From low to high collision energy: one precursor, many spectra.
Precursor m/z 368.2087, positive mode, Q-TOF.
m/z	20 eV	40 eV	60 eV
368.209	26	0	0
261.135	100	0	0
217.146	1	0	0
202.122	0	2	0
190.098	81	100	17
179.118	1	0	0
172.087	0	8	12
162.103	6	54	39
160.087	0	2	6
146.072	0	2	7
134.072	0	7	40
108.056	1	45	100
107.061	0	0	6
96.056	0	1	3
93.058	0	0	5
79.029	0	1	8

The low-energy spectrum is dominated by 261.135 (C13H17N4O2+), the high-energy spectrum by 108.056 (C5H6N3+).
{"adduct": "[M+H]+", "fragments": "261.135 C13H17N4O2+; 190.098 C10H12N3O+; 172.087 C10H10N3+; 162.103 C9H12N3+; 134.072 C7H8N3+; 108.056 C5H6N3+", "formula": "C20H25N5O2", "smiles": "Cc1ccc(NC(=O)CN(C)C(=O)C2CCN(c3cnccn3)CC2)cc1"}
